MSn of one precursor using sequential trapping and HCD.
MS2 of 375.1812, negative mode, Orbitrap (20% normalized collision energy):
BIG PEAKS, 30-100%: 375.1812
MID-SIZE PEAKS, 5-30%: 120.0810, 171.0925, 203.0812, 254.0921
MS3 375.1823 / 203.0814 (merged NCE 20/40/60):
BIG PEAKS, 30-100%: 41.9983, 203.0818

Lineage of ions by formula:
C22H23N4O2-, minus C11H12N2 gives C11H11N2O2-
By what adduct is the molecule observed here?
[M-H]-
Top-ranked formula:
C22H24N4O2
What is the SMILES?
Cc1cccc(C)c1NC(=O)CNC(=O)c1cnn(Cc2ccccc2)c1C
